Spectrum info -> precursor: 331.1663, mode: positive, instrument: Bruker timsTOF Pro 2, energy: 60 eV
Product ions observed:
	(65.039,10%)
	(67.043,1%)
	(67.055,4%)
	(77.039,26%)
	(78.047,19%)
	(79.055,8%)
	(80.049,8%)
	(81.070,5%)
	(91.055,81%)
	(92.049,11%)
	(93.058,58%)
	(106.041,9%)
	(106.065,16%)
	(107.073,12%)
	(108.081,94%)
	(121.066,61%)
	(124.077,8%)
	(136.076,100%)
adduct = [M+H]+
neutral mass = 330.1580
precursor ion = C18H23N2O4+
fragments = 136.076 C8H10NO+, 121.066 C8H9O+, 108.081 C7H10N+, 93.058 C6H7N+, 91.055 C7H7+
diagnostic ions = 91.055 = benzyl/tropylium, 77.039 = phenyl
formula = C18H22N2O4
rdbe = 9
groups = amide; methoxy; benzene ring; pyridine
smiles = C(NC(=O)COCc1cccc(OC)c1)c1c(C)cc(C)[nH]c1=O
